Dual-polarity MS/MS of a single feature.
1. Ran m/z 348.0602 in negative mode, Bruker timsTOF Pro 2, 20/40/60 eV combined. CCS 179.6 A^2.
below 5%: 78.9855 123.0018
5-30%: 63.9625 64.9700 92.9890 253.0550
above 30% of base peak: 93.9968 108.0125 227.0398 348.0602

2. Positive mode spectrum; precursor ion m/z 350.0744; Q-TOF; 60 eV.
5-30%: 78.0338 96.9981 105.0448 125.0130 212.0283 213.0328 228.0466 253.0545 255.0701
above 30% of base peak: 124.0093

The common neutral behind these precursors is 349.0675 from 348.0602 as [M-H]-, 349.0671 from 350.0744 as [M+H]+.
Chemical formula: C14H15N5O2S2
Assign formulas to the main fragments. from the [M-H]- precursor, 227.0398 C11H7N4S-; 108.0125 C2H6NO2S-; 93.9968 CH4NO2S-; 92.9890 CH3NO2S-; 63.9625 O2S-
SMILES: CNS(=O)(=O)CCNc1nc(-c2ccccn2)nc2sccc12
